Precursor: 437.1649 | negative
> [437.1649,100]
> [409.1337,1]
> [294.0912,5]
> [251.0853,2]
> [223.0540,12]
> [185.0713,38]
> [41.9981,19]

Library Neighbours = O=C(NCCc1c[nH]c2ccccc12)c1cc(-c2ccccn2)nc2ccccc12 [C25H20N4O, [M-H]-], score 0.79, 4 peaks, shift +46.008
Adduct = [M-H]-
Formula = C23H26N4O3S
Smiles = CCn1c(C(=O)NCCc2c[nH]c3ccccc23)cc2cc(S(=O)(=O)N(C)C)ccc21
Name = 5-(DIMETHYLSULFAMOYL)-1-ETHYL-N-[2-(1H-INDOL-3-YL)ETHYL]-1H-INDOLE-2-CARBOXAMIDE
Instrument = Orbitrap ID-X
Collision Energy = NCE 20%
